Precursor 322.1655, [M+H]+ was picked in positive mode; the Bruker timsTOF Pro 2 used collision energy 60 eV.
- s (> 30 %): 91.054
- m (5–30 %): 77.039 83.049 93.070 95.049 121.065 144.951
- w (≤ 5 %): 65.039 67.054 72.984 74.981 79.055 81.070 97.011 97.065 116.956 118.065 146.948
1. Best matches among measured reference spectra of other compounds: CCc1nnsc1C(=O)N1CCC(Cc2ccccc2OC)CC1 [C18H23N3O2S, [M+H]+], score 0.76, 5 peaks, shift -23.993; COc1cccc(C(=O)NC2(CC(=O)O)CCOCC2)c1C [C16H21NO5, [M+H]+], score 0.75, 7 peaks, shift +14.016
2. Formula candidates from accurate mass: C17H23NO5 (+1.9 ppm), C15H25F2NO2S (+2.5 ppm), C10H23F4N5S (-8.7 ppm); 26 CHNOPSFCl formulas within 10 ppm
3. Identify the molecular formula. C17H23NO5
4. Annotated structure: COc1ccccc1CC(=O)NCC(C(=O)O)C1CCOCC1
